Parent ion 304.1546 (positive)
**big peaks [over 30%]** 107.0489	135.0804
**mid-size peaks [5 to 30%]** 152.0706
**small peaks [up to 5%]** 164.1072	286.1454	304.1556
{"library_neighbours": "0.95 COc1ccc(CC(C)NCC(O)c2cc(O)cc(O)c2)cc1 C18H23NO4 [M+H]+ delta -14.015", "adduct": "[M+H]+", "formula": "C17H21NO4", "diagnostic_ions": "107.0489 = hydroxybenzyl", "name": "fenoterol", "smiles": "CC(Cc1ccc(O)cc1)NCC(O)c1cc(O)cc(O)c1", "instrument": "Orbitrap ID-X", "collision_energy": "NCE 30"}
